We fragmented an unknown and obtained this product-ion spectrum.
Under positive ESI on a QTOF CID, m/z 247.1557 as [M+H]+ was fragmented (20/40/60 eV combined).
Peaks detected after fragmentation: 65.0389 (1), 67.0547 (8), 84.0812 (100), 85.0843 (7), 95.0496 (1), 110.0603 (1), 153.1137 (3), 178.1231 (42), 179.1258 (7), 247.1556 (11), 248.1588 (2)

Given [M+H]+, one obtains M = 247.1557 - 1.0073 = 246.1484 Da.
We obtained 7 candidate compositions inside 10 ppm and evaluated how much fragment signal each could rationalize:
C13H18N4O +1.5 ppm, 90%
C10H19FN4O2 -3.2 ppm, 90%
C11H23N2O2P -5.2 ppm, 66%
Coverage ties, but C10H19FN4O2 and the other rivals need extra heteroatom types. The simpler C13H18N4O is right (+1.5 ppm; RDBE 7).
Top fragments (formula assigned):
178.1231 C11H16NO+, loss of C2H3N3
153.1137 C7H13N4+, loss of C6H6O
84.0812 C5H10N+, loss of C8H9N3O; tetrahydropyridinium (piperidine type)
67.0547 C5H7+, loss of C8H12N4O
Substructure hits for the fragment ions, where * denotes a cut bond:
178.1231 *C1CCCN(C(=O)C2CC=CC2)C1
153.1137 *N1CCCC(n2cncn2)C1
84.0812 *C1CCCN(*)C1
67.0547 *C1CC=CC1
Assigned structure O=C(C1CC=CC1)N1CCCC(n2cncn2)C1; molecular formula C13H18N4O.
Positional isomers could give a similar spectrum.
